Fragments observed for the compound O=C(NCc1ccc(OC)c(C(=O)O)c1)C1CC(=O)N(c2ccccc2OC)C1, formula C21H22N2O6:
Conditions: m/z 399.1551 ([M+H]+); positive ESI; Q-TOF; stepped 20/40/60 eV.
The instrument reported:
# peak_mz, int
381.1455, 100
165.0553, 19
399.1569, 14
133.0291, 14
136.0766, 13
282.1131, 11
134.0607, 9
121.0528, 8
120.0455, 7
149.0606, 7
252.1022, 2
105.0344, 2
